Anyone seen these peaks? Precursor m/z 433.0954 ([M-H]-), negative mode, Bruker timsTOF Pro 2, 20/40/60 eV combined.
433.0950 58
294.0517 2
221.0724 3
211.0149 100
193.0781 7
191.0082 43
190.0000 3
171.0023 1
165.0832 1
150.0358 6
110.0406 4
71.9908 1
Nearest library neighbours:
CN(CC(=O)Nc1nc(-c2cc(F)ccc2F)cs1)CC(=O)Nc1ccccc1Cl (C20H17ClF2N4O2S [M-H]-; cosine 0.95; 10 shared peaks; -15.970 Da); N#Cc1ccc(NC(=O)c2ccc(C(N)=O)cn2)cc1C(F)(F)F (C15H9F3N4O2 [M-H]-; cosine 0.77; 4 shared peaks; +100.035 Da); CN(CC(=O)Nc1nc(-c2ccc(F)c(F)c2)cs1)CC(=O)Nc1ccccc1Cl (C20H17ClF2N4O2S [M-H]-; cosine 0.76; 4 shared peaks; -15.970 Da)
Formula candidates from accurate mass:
C12H19ClF4N8OS (-0.1 ppm), C20H17F3N4O2S (+0.6 ppm), C19H22ClF3N2O2S (-3.7 ppm), C14H26Cl2FN4O4P (-6.0 ppm), C28H16ClFN2 (+9.4 ppm); 294 CHNOPSFCl formulas within 10 ppm
Write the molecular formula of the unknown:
C20H17F3N4O2S
Which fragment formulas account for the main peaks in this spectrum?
211.0149 C9H5F2N2S-; 193.0781 C10H10FN2O-; 191.0082 C9H4FN2S-; 150.0358 C8H5FNO-; 110.0406 C6H5FN-
Product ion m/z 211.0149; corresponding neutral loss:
C11H11FN2O2
Structural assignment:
CN(CC(=O)Nc1cccc(F)c1)CC(=O)Nc1nc(-c2cc(F)ccc2F)cs1
